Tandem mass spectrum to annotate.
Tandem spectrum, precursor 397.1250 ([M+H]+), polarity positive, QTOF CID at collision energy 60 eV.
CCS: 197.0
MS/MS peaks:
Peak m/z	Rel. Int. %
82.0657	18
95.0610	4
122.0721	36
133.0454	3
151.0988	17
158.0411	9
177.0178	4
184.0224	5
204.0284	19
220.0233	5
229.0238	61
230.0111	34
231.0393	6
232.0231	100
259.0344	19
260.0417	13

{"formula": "C19H17FN6OS", "smiles": "O=c1[nH]c(CN2CCCC2c2ncn[nH]2)nc2cc(-c3ccc(F)cc3)sc12"}
